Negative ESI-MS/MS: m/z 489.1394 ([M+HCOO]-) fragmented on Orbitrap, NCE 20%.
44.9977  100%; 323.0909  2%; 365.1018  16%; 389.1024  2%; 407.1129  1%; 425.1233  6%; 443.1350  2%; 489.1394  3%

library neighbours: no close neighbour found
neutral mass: 444.1407
formula: C24H25FO5S
rdbe: 12
class: Organooxygen compounds / Carbohydrates and carbohydrate conjugates
smiles: C1(O)C(CO)OC(c2ccc(C)c(Cc3ccc(-c4ccc(F)cc4)s3)c2)C(O)C1O
name: Canagliflozin
